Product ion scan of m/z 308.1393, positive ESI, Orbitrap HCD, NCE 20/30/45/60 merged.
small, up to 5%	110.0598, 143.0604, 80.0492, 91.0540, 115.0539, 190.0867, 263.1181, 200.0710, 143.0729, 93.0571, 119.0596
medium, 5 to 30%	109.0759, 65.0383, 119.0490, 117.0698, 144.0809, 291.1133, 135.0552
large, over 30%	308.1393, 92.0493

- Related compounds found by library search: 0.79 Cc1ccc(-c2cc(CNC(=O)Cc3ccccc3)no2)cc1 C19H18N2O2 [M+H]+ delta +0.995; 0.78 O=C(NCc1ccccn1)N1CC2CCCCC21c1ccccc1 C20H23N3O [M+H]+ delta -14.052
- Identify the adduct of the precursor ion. [M+H]+
- Which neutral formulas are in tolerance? C18H17N3O2 (-0.2 ppm), C10H18F5N3O2 (+0.3 ppm), C9H19FN7O2P (-0.5 ppm), C11H17N9S (-2.4 ppm), C15H18FN3O3 (-3.9 ppm); 17 CHNOPSFCl formulas within 5 ppm
- Anyone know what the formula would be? C18H17N3O2
- Which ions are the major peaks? 291.1133 C18H15N2O2+, 144.0809 C10H10N+, 135.0552 C7H7N2O+, 109.0759 C6H9N2+, 92.0493 C6H6N+
- Which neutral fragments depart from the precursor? H3N (ammonia) to 291.1133
- Propose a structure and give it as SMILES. Cc1ccc(-c2cc(CC(=O)NCc3cccnc3)no2)cc1
